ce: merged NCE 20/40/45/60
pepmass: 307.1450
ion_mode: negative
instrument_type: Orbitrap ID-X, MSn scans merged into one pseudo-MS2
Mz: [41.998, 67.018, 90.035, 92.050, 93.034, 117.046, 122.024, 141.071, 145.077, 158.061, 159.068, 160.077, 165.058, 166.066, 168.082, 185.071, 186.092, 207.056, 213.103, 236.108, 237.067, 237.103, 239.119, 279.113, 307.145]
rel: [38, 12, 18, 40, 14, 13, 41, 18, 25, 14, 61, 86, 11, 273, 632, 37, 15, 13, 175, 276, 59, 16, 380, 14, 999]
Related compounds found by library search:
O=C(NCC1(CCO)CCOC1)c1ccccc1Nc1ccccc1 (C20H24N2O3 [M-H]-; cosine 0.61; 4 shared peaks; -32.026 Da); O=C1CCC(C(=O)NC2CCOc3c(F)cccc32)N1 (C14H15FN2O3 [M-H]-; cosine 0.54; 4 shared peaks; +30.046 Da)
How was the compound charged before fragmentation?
[M-H]-
Which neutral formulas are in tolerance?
C19H20N2O2 (-0.7 ppm), C16H24ClF3 (+1.3 ppm), C11H24N4O4S (+1.5 ppm), C14H21ClN6 (+2.1 ppm), C14H23F3N2S (-3.7 ppm); 14 CHNOPSFCl formulas within 5 ppm
Composition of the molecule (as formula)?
C19H20N2O2
Resolved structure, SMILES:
CCN(C(=O)c1cccc(NC(=O)C2CC2)c1)c1ccccc1
Name:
3-[(cyclopropylcarbonyl)amino]-N-ethyl-N-phenylbenzamide
